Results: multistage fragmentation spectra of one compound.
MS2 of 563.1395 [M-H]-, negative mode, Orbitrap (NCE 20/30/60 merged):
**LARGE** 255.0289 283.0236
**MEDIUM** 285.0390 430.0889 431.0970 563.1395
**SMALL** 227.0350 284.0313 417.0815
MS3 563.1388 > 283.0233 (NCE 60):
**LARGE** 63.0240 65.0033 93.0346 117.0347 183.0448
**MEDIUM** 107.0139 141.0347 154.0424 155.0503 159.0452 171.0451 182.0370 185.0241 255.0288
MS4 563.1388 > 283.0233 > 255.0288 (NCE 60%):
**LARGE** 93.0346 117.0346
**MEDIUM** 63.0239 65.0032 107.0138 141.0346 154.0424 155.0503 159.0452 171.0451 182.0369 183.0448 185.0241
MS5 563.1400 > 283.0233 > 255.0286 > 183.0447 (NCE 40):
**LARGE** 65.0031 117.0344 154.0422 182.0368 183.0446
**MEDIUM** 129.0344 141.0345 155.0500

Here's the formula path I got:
C26H27O14- -(C11H20O8)-> C15H7O6- -(CO)-> C14H7O5-
- Write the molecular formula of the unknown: C26H28O14
- What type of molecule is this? Phenylpropanoids and polyketides > Flavonoids > Flavonoid glycosides
- Which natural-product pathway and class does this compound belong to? Shikimates and Phenylpropanoids > Flavonoids > Flavonols
- Give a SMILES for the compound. CC1OC(Oc2cc(O)c3c(=O)c(OC4OCC(O)C(O)C4O)c(-c4ccc(O)cc4)oc3c2)C(O)C(O)C1O
- Which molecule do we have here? Kaenpferol 3-xyloside 7-rhamnoside
